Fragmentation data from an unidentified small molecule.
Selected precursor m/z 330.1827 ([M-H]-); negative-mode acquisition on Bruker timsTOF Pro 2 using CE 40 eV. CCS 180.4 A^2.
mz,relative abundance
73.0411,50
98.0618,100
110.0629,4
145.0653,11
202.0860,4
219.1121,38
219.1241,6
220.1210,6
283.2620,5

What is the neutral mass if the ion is [M-H]-? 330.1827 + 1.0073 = 331.1900 Da.
Taking C18H25N3O3 from the 24 candidates at 10 ppm (+1.2 ppm error, RDBE 8).
What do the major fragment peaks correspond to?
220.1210 C12H16N2O2-, loss of C6H8NO
219.1121 C12H15N2O2-, loss of C6H9NO
202.0860 C12H12NO2-, loss of C6H12N2O
145.0653 C10H9O-, loss of C8H15N3O2
98.0618 C5H8NO-, loss of C13H16N2O2
73.0411 C2H5N2O-, loss of C16H19NO2
Bond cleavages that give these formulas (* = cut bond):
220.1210 *N(*)C(=O)CNC(=O)CCc1ccc(C)cc1
219.1121 *N(*)C(=O)CNC(=O)CCc1ccc(C)cc1
202.0860 *C(=O)CNC(=O)CCc1ccc(C)cc1
145.0653 *C(=O)CCc1ccc(C)cc1
Structure: Cc1ccc(CCC(=O)NCC(=O)N2CCCC(C(N)=O)C2)cc1 (C18H25N3O3).
Isomers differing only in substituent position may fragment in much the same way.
